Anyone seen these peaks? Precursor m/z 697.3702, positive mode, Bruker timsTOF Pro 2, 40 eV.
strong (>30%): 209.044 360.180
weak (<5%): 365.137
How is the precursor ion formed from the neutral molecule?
[2M+Na]+
Exact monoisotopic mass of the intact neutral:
337.1903
What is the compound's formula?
C19H23N5O
Peak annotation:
360.180 C19H23N5NaO+; 209.044 C9H6N4NaO+
What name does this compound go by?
1-(adamantan-1-yl)-3-[2-(1H-pyrazol-1-yl)pyridin-3-yl]urea
Predicted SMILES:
c1(NC(=O)NC23CC4CC(CC(C4)C2)C3)cccnc1-n1cccn1
